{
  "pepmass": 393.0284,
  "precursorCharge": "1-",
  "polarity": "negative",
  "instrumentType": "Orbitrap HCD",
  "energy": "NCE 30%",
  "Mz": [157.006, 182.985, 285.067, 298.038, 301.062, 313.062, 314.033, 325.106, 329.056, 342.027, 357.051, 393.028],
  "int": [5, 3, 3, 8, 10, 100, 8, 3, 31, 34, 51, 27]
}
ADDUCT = [M-H]-
NEUTRAL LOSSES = ClH (hydrogen chloride) to 357.051
FORMULA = C19H16Cl2O5
RDBE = 11
GROUPS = lactone; phenol; benzene ring; aryl chloride
SMILES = CC=C(C)c1c(Cl)c(O)c(C)c2c1Oc1cc(O)c(Cl)c(C)c1C(=O)O2
NAME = Ustin II
